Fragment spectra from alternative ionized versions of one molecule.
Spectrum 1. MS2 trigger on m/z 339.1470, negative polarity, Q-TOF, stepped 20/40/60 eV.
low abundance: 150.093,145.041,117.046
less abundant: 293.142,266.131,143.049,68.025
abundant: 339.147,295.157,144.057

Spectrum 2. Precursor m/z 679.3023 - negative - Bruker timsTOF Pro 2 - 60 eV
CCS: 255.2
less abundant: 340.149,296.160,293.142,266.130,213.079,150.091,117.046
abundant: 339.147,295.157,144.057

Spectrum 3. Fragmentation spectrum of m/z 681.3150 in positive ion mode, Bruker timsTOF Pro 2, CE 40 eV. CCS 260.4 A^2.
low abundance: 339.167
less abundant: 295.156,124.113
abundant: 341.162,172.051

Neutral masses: 340.1543 from 339.1470 as [M-H]-, 340.1548 from 679.3023 as [2M-H]-, 340.1539 from 681.3150 as [2M+H]+.
{"formula": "C18H20N4O3", "fragments": "from the [2M+H]+ precursor, 341.162 C18H21N4O3+; 295.156 C17H19N4O+; 172.051 C9H6N3O+; 124.113 C8H14N+", "smiles": "O=C(O)C1CC2CCCCC2N1C(=O)c1ccc(-n2cncn2)cc1"}
